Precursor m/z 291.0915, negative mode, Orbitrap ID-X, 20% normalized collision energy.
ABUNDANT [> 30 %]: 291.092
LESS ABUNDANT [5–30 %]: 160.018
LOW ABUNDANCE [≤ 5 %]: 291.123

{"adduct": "[M-H]-", "formula": "C13H16N4O2S", "precursor_ion": "C13H15N4O2S-", "fragments": "160.018 C4H6N3O2S-", "smiles": "Cn1cnc(S(=O)(=O)NC2Cc3ccccc3C2N)c1", "name": "N-[(1R,2R)-1-amino-2,3-dihydro-1H-inden-2-yl]-1-methyl-1H-imidazole-4-sulfonamide"}
